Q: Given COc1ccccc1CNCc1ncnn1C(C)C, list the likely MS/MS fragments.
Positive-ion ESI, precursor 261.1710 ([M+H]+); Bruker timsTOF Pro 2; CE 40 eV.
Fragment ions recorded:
**big peaks (30-100%)** 91.0547 [C7H7+]
**mid-size peaks (5-30%)** 93.0704 [C7H9+], 121.0651 [C8H9O+]
